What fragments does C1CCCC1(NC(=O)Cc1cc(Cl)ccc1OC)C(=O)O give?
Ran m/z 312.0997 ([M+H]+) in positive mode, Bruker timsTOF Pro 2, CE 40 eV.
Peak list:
[155.0264, 1.00] "C8H8ClO+"
[153.0221, 0.03]
[130.0867, 0.10] "C6H12NO2+"
[127.0316, 0.11] "C7H8Cl+"
[125.0158, 0.75] "C7H6Cl+"
[91.0547, 0.07] "C7H7+"
[89.0398, 0.04] "C7H5+"
[84.0810, 0.59] "C5H10N+"
